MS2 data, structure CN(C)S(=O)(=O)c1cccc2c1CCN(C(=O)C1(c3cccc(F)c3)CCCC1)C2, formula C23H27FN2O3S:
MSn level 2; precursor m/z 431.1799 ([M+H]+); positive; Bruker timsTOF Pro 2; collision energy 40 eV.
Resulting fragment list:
strong (30-100%): 109.0452 [C7H6F+]; 163.0921 [C11H12F+]
medium (5-30%): 103.0547 [C8H7+]; 117.0704 [C9H9+]; 197.0765; 211.0919; 225.1075; 241.1009
Ion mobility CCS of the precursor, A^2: 198.6
